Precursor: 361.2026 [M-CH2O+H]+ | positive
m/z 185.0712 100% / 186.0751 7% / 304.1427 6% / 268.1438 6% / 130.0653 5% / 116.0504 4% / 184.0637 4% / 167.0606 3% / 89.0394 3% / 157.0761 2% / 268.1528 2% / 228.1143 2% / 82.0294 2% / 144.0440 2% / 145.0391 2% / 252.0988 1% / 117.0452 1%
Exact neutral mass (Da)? 390.2056. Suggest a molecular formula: C23H26N4O2. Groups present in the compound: amide; methoxy; aniline nitrogen; benzene ring; piperazine; pyrazole. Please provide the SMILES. COc1cccc(N2CCN(C(=O)c3cc(C)n(-c4ccccc4)n3)CC2C)c1. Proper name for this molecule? 1-(3-methoxyphenyl)-2-methyl-4-(5-methyl-1-phenyl-1H-pyrazole-3-carbonyl)piperazine. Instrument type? Bruker timsTOF Pro 2. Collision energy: 40 eV. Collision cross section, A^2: 184.5.
